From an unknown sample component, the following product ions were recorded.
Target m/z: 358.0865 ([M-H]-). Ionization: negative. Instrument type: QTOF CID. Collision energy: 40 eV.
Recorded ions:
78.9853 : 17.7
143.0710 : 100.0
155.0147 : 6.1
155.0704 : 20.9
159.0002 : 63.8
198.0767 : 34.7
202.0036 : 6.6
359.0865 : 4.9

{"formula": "C16H19ClFNO5", "smiles": "COc1cc(F)c(C(=O)NCC(C(=O)O)C2CCOCC2)c(Cl)c1"}
